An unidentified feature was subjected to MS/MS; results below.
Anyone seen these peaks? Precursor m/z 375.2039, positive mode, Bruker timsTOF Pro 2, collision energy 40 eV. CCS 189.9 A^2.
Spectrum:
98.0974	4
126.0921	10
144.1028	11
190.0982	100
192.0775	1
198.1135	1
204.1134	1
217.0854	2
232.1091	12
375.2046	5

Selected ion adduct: [M+H]+
Top-ranked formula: C19H26N4O4
Write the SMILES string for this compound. Cc1nc2c(c(C)c1CCC(=O)N1CCCC(C(=O)O)C1C)c(=O)[nH]n2C
